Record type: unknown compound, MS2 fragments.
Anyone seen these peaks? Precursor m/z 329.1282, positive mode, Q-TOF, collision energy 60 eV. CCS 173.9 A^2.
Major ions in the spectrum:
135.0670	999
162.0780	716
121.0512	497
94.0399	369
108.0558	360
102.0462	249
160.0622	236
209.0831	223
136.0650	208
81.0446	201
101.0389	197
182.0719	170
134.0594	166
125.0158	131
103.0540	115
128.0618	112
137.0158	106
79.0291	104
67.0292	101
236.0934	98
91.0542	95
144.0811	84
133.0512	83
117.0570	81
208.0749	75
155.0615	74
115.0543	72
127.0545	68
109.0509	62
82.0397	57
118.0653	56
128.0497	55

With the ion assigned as [M+H]+, the free molecule has mass 329.1282 - 1.0073 = 328.1209.
Accurate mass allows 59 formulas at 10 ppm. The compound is C16H17ClN6 (+1.8 ppm, 11 rings plus double bonds).
Fragment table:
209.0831 C11H14ClN2+, loss of C5H4N4
162.0780 C7H8N5+, loss of C9H10ClN
160.0622 C7H6N5+, loss of C9H12ClN
128.0618 C10H8+, loss of C6H10ClN6
125.0158 C7H6Cl+, loss of C9H12N6; chlorobenzyl
121.0512 C5H5N4+, loss of C11H13ClN2
103.0540 C8H7+, loss of C8H11ClN6
102.0462 C8H6+, loss of C8H12ClN6
101.0389 C8H5+, loss of C8H13ClN6
For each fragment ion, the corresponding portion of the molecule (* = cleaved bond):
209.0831 *N1CCN(C)C(c2ccccc2Cl)C1
125.0158 *C(*)c1ccccc1Cl
121.0512 *c1nccn2cnnc12
Answer: C16H17ClN6, CN1CCN(c2nccn3cnnc23)CC1c1ccccc1Cl
